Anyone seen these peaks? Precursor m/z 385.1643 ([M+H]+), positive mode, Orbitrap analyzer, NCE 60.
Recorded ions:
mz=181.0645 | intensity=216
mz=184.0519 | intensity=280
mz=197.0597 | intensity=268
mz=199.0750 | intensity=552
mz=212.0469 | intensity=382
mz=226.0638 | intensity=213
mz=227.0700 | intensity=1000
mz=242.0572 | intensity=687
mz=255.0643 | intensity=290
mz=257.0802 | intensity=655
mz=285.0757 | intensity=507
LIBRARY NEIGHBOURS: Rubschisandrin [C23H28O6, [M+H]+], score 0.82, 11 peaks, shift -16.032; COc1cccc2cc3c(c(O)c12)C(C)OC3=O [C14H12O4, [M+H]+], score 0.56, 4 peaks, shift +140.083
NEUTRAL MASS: 384.1573
FORMULA: C22H24O6
FRAGMENTS: 285.0757 C16H13O5+; 257.0802 C15H13O4+; 255.0643 C15H11O4+; 242.0572 C14H10O4+; 227.0700 C14H11O3+; 199.0750 C13H11O2+; 184.0519 C12H8O2+
CLASS: Hydrolyzable tannins
GROUPS: methoxy, benzene ring
SMILES: COc1c2c(cc3c1-c1c(cc4c(c1OC)OCO4)CC(C)C(C)C3)OCO2
NAME: Schizandrin C
MAIN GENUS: Schisandra
